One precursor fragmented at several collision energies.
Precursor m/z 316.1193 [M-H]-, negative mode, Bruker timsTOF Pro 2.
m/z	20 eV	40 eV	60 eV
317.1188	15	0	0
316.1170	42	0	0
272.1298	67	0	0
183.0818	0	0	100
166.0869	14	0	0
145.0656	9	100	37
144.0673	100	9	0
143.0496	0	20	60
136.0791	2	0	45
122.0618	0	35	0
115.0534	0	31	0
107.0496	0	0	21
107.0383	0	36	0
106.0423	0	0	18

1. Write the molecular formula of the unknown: C17H19NO5
2. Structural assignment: CC(C(=O)N1CCOC(CC(=O)O)C1)c1cc2ccccc2o1
3. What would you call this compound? 2-{4-[2-(1-benzofuran-2-yl)propanoyl]morpholin-2-yl}acetic acid
